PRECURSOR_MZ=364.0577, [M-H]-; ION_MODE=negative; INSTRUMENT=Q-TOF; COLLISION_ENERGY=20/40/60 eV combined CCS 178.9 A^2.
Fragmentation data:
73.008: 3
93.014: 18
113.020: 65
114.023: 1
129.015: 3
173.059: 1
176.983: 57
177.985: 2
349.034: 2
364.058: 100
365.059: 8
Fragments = 176.983 C6H3F2O2S-, 113.020 C6H3F2-, 93.014 C6H2F-
Formula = C16H13F2N3O3S
Groups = methoxy; sulfonamide; benzene ring; pyrazole; aryl fluoride
Smiles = COc1ccccc1-c1cc(NS(=O)(=O)c2cc(F)cc(F)c2)[nH]n1
